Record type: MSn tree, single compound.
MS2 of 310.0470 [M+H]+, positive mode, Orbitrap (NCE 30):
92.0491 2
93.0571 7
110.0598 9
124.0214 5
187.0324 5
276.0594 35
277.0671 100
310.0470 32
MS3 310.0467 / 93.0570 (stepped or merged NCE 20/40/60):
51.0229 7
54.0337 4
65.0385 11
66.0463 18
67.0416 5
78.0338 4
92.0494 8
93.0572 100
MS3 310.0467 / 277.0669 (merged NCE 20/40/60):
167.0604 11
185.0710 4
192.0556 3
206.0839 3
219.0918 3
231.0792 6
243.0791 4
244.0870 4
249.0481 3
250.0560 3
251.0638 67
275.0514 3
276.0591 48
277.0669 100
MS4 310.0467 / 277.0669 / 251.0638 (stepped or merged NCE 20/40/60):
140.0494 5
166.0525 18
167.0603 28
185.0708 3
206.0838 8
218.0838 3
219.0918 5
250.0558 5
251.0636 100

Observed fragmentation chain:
C16H12N3S2+, minus C10H5N2S2 gives C6H7N+
C16H12N3S2+, minus HS gives C16H11N3S+, minus CN gives C15H11N2S+
FORMULA	C16H11N3S2
SMILES	N#Cc1ccc(-c2cccs2)nc1SCc1ccccn1
